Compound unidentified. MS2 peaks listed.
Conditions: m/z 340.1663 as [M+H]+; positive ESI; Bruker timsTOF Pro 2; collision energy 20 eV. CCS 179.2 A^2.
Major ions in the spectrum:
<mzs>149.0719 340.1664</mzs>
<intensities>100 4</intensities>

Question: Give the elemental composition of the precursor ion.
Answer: C19H22N3O3+
Question: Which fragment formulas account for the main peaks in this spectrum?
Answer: 149.0719 C8H9N2O+
Question: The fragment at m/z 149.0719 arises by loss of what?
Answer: C11H13NO2
Question: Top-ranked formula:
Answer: C19H21N3O3
Question: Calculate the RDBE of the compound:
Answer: 11
Question: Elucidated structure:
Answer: COC(=O)C1Cc2ccccc2CN1C(=O)c1cnn2c1CCCC2
